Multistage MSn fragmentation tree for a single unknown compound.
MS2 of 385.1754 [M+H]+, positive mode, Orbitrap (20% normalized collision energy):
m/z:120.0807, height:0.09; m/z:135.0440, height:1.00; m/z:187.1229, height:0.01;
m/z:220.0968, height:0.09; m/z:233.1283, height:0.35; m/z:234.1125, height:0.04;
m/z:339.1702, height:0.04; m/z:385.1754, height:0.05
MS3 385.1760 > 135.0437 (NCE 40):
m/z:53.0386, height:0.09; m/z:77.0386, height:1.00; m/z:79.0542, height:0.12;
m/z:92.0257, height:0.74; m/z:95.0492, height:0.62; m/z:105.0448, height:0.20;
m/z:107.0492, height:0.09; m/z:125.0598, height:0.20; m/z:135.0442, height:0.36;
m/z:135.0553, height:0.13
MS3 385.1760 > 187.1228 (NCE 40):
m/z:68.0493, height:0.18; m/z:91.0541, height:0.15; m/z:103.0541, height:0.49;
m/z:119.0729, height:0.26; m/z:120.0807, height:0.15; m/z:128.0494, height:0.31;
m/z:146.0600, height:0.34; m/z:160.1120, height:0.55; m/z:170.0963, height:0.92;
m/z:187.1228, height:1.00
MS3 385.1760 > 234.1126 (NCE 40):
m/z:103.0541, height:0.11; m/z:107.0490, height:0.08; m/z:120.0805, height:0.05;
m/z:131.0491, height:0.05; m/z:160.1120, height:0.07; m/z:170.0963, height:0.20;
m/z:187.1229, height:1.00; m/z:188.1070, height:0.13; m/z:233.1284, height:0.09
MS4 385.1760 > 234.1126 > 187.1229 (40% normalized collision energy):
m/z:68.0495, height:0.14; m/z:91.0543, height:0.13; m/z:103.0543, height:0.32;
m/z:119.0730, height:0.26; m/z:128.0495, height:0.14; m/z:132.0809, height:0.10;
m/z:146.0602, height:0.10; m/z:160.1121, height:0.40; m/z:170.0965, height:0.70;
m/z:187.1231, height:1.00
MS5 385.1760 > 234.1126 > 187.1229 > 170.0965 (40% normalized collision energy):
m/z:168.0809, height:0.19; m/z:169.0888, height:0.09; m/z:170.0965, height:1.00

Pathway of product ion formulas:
C21H25N2O5+ -(C13H18N2O3)-> C8H7O2+
C21H25N2O5+ -(C9H10O5)-> C12H15N2+
C21H25N2O5+ -(C8H9NO2)-> C13H16NO3+
Formula: C21H24N2O5
Smiles: C(c1ccccc1)C(NC(=O)CCCNC(=O)c1ccc(OC)cc1)C(=O)O
